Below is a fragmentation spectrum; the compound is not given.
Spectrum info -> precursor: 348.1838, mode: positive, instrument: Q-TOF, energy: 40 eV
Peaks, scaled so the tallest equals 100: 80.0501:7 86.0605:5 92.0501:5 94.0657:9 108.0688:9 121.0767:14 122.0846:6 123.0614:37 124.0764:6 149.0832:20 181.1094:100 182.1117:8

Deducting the [M+H]+ adduct from the precursor gives 348.1838 - 1.0073 = 347.1765 Da.
Taking C17H22FN5O2 from the 40 candidates at 10 ppm (+2.2 ppm error, RDBE 9).
My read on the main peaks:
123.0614 C8H8F+, loss of C9H15N5O2
94.0657 C6H8N+, loss of C11H15FN4O2
86.0605 C4H8NO+, loss of C13H15FN4O
The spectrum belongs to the C17H22FN5O2 compound COC1CN(CC(=O)NCc2ccc(C)c(F)c2)CC1c1c[nH]nn1.
